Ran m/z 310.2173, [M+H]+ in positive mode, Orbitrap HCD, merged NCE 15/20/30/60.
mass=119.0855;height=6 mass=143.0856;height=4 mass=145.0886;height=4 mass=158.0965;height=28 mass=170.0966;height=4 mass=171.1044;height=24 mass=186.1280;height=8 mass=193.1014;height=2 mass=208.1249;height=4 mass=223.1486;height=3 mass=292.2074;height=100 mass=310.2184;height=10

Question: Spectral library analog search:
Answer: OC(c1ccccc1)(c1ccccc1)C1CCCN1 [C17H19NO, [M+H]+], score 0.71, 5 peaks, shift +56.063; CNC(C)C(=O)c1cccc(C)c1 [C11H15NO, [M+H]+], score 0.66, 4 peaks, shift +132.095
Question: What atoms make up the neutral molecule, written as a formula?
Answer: C21H27NO
Question: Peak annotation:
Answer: 292.2074 C21H26N+; 208.1249 C16H16+; 186.1280 C13H16N+; 171.1044 C12H13N+; 170.0966 C12H12N+; 158.0965 C11H12N+; 143.0856 C11H11+; 119.0855 C9H11+
Question: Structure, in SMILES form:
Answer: Cc1cc(C)cc(C(O)(c2cc(C)cc(C)c2)C2CCCN2)c1
